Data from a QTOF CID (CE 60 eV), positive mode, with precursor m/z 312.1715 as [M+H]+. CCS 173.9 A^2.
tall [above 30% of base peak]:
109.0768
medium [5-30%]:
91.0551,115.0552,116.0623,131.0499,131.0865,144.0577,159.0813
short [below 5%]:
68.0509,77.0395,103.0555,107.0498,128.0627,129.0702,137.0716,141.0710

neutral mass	311.1634
formula	C18H21N3O2
groups	amide; benzene ring; furan; pyrazole
smiles	Cc1n[nH]c(C)c1CC(=O)NC(C)c1oc2ccccc2c1C
